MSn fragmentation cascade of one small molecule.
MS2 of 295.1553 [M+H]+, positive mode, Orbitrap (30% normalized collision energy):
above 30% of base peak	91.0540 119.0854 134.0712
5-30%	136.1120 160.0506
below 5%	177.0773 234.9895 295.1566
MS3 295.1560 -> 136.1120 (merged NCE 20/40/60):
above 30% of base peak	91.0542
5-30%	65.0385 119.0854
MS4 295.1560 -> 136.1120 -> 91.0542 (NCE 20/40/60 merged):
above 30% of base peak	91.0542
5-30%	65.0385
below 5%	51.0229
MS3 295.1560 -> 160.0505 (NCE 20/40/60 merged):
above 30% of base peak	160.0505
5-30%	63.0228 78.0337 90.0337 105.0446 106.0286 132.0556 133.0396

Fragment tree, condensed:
C17H19N4O+ -(C8H5N3O)-> C9H14N+ -(C2H7N)-> C7H7+
C17H19N4O+ -(C9H13N)-> C8H6N3O+
Suggest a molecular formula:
C17H18N4O
Translate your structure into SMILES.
CC(CNC(=O)Nc1ccc2[nH]ncc2c1)c1ccccc1
